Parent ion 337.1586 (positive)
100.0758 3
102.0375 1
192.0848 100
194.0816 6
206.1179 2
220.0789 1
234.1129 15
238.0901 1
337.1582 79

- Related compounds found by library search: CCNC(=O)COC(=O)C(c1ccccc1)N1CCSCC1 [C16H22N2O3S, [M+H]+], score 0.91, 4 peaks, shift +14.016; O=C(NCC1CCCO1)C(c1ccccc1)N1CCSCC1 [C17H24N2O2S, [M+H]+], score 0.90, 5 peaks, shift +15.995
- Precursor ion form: [M+H]+
- Formulas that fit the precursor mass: C17H24N2O3S (+1.7 ppm), C18H17FN6 (+4.3 ppm), C10H24F3N4O3P (-7.4 ppm); 50 CHNOPSFCl formulas within 10 ppm
- Write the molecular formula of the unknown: C17H24N2O3S
- Parent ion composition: C17H25N2O3S+
- Assign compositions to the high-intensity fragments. 234.1129 C13H16NO3+, 194.0816 C10H12NO3+, 192.0848 C11H14NS+, 100.0758 C5H10NO+
- What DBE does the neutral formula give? 7
- Which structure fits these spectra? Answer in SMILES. S1CCN(C(C(=O)OCC(=O)NCCC)c2ccccc2)CC1
- Instrument: Bruker timsTOF Pro 2
- Which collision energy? 20 eV
- Collision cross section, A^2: 179.7
